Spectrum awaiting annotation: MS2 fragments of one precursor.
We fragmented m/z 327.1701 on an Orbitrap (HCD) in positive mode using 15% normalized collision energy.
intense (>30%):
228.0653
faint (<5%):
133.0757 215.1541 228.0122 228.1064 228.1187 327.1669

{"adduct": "[M+H]+", "formula": "C19H22N2O3", "smiles": "CN(C(=O)c1ccco1)c1ccccc1C(=O)NC1CCCCC1"}
